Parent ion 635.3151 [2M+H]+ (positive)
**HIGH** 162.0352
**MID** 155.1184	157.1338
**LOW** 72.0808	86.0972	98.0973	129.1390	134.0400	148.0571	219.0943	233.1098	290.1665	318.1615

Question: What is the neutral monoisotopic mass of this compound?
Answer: 317.1540
Question: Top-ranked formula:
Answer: C17H20FN3O2
Question: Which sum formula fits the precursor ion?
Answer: C34H41F2N6O4+
Question: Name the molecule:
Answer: 4-(4-fluoro-1H-indole-2-carbonyl)-1-propyl-1,4-diazepan-2-one
Question: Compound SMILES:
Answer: c1ccc2[nH]c(C(=O)N3CCCN(CCC)C(=O)C3)cc2c1F
Question: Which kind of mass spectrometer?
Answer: Bruker timsTOF Pro 2
Question: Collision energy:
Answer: 60 eV
Question: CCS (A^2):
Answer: 234.9
